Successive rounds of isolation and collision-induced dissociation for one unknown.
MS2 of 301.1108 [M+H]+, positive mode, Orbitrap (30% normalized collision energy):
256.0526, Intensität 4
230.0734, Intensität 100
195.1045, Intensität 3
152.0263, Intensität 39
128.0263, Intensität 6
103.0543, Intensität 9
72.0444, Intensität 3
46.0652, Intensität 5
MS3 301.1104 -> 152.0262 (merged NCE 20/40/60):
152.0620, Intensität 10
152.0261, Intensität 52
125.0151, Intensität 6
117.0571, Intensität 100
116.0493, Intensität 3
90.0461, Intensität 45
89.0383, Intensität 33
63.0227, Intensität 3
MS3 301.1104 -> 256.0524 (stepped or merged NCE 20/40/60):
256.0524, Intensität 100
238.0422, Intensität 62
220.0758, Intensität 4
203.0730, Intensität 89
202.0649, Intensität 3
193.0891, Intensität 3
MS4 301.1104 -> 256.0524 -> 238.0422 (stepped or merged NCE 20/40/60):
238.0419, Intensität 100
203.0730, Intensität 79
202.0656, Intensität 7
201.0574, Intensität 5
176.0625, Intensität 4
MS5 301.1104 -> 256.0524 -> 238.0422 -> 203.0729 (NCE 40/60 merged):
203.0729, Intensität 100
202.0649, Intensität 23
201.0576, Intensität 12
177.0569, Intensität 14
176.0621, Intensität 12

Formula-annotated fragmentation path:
C17H18ClN2O+ -(C9H11NO)-> C8H7ClN+
C17H18ClN2O+ -(C2H7N)-> C15H11ClNO+ -(H2O)-> C15H9ClN+ -(Cl)-> C15H9N+
1. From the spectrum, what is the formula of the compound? C17H17ClN2O
2. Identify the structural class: Organoheterocyclic compounds > Benzoxazines
3. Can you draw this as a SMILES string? CCN=C1Nc2ccc(Cl)cc2C(C)(c2ccccc2)O1
